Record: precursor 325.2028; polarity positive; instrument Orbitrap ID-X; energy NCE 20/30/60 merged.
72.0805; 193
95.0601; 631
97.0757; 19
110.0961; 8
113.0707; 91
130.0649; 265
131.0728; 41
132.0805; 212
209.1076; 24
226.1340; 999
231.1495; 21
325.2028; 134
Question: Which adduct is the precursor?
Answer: [M+H]+
Question: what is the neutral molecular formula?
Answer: C19H24N4O
Question: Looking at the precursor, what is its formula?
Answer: C19H25N4O+
Question: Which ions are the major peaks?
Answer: 226.1340 C14H16N3+; 132.0805 C9H10N+; 130.0649 C9H8N+; 95.0601 C5H7N2+; 72.0805 C4H10N+
Question: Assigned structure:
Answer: Cc1cc(CN2Cc3ccccc3CC2C(=O)N2CCCC2)n[nH]1
